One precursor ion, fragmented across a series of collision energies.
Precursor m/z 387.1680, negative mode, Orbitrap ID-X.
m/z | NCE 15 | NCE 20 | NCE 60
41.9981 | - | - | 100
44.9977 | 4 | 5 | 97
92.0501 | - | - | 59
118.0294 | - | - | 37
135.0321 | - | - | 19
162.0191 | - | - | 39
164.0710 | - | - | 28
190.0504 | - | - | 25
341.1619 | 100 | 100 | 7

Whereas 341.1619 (C18H21N4O3-) is the most intense fragment under gentle conditions, 41.9981 (CNO-) prevails under harsh ones.
ADDUCT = [M+HCOO]-
FRAGMENTS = 341.1619 C18H21N4O3-; 190.0504 C10H8NO3-; 164.0710 C9H10NO2-; 162.0191 C8H4NO3-; 118.0294 C7H4NO-; 92.0501 C6H6N-; 44.9977 CHO2-; 41.9981 CNO-
FORMULA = C18H22N4O3
SMILES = n1(C)cc(C2CCN(C(=O)Nc3ccc(C(=O)OCC)cc3)C2)cn1
